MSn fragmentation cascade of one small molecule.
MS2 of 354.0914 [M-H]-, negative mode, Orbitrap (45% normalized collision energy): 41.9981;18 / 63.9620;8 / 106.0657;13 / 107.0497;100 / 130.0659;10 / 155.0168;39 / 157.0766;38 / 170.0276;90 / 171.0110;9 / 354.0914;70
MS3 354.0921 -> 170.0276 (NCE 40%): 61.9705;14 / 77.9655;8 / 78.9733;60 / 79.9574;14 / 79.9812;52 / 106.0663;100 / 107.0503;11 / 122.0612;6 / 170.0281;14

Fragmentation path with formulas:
C18H16N3O3S- -(C11H8N2O)-> C7H8NO2S-
Elemental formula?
C18H17N3O3S
Molecular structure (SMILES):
n1c(C(=O)NS(=O)(=O)c2ccc(C)cc2)ccn1Cc1ccccc1
